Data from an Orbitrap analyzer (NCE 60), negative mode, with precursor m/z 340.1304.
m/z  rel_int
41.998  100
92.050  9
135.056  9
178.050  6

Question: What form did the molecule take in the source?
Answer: [M-H]-
Question: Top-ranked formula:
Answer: C18H19N3O4
Question: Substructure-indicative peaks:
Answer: 41.998 = cyanate
Question: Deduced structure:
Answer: Cc1ccc(C(=O)NCCNC(=O)c2ccc3c(c2)OCCO3)cn1
